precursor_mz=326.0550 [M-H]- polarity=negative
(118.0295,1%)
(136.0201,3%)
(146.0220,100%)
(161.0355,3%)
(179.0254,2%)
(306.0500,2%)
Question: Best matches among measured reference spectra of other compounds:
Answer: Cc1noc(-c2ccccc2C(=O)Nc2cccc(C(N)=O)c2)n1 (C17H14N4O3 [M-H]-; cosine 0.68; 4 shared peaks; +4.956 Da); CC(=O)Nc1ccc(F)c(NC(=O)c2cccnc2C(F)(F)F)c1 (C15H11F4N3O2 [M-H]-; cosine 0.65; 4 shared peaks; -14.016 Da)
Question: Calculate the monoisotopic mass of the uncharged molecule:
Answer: 327.0631
Question: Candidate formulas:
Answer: C14H9F4N3O2 (-2.5 ppm), C12H17ClF2NO3P (+6.2 ppm), C15H10FN5OS (+10.0 ppm); 82 CHNOPSFCl formulas within 10 ppm
Question: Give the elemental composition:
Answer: C14H9F4N3O2
Question: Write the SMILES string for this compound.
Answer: NC(=O)c1ccc(NC(=O)c2cccnc2C(F)(F)F)c(F)c1
Question: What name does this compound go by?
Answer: N-(4-carbamoyl-2-fluorophenyl)-2-(trifluoromethyl)pyridine-3-carboxamide
Question: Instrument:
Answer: Bruker timsTOF Pro 2
Question: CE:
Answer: 40 eV
Question: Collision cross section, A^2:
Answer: 167.7
